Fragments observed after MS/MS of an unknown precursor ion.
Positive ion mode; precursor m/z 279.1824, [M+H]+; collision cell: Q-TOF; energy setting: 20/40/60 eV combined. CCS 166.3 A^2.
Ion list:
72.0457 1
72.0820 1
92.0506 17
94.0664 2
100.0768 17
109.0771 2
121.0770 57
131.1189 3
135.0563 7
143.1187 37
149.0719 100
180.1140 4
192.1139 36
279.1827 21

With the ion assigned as [M+H]+, the free molecule has mass 279.1824 - 1.0073 = 278.1751.
Candidate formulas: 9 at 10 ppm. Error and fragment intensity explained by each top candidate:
C11H23FN4O3 -1.1 ppm, 20%
C12H27N2O3P -2.9 ppm, 21%
C14H22N4O2 +3.0 ppm, 99%
C9H23ClN8 +6.1 ppm, 37%
Result: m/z 143.1187 explained (C7H15N2O+, C14H22N4O2); not explained (C9H23ClN8).
Best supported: C14H22N4O2, mass error +3.0 ppm, RDBE 6.
Fragment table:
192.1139 C10H14N3O+, loss of C4H9NO
149.0719 C8H9N2O+, loss of C6H14N2O
143.1187 C7H15N2O+, loss of C7H8N2O
135.0563 C7H7N2O+, loss of C7H16N2O
121.0770 C7H9N2+, loss of C7H14N2O2
100.0768 C5H10NO+, loss of C9H13N3O
92.0506 C6H6N+, loss of C8H17N3O2
Fragment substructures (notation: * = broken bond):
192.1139 *CN(C)CC(=O)Nc1ccc(C)cn1
149.0719 *CC(=O)Nc1ccc(C)cn1
143.1187 *CN(C)CCC(=O)NCC
135.0563 *C(=O)Nc1ccc(C)cn1
Pretty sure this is N-ethyl-3-[methyl({[(5-methylpyridin-2-yl)carbamoyl]methyl})amino]propanamide, C14H22N4O2, SMILES c1(C)ccc(NC(=O)CN(C)CCC(=O)NCC)nc1.
